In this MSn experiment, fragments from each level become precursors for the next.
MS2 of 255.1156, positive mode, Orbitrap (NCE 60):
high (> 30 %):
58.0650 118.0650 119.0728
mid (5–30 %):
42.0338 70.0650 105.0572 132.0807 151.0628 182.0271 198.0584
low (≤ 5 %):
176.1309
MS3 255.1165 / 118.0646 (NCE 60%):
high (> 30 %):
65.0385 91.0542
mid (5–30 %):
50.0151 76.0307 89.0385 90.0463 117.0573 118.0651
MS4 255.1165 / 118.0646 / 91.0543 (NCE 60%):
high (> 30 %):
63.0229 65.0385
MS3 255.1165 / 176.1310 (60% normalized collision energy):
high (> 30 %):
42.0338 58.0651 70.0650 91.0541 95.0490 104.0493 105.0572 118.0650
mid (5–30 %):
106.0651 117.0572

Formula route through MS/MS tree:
C12H19N2O2S+, minus C4H11NO2S gives C8H8N+, minus CHN gives C7H7+
C12H19N2O2S+, minus CH3O2S gives C11H16N2+
1. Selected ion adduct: [M+H]+
2. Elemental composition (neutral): C12H18N2O2S
3. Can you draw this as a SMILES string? CN1CCN(c2ccc(S(C)(=O)=O)cc2)CC1
